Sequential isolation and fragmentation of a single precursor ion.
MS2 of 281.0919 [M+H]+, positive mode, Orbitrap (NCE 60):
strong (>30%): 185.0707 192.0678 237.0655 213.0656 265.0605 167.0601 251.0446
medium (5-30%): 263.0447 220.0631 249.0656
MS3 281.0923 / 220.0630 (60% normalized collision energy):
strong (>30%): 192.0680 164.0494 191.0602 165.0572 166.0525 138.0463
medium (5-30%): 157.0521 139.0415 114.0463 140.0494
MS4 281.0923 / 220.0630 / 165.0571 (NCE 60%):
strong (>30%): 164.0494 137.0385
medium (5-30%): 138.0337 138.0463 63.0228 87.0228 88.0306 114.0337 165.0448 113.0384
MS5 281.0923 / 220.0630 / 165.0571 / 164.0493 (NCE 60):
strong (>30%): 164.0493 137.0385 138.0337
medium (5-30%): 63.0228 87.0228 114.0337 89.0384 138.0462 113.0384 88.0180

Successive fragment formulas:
C16H13N2O3+, minus C2H5O2 gives C14H8N2O+, minus C2HNO gives C12H7N+, minus H gives C12H6N+
{"formula": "C16H12N2O3", "np_class": "Alkaloids > Tryptophan alkaloids", "smiles": "COc1c(OC)c2nccc3c4ccccc4n(c1=O)c23", "name": "4,5-DIMETHOXYCANTHIN-6-ONE"}
